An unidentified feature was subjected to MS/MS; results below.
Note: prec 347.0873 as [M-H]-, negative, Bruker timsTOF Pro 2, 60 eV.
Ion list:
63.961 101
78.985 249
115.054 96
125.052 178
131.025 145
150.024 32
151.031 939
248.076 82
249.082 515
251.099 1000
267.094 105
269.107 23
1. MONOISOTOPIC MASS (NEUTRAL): 348.0944
2. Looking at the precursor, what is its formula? C17H16FN2O3S-
3. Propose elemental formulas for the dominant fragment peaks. 267.094 C16H12FN2O-, 251.099 C16H12FN2-, 249.082 C16H10FN2-, 151.031 C7H4FN2O-, 131.025 C7H3N2O-, 125.052 C6H6FN2-, 78.985 CH3O2S-, 63.961 O2S-
4. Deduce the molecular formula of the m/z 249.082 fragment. C16H10FN2-
5. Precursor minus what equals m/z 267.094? CH4O2S
6. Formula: C17H17FN2O3S
7. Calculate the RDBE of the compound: 10
8. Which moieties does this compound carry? amide; aniline nitrogen; sulfonamide; benzene ring; aryl fluoride
9. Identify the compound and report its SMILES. c1cc(NC(=O)c2cccc3c2CCC3)c(NS(C)(=O)=O)cc1F
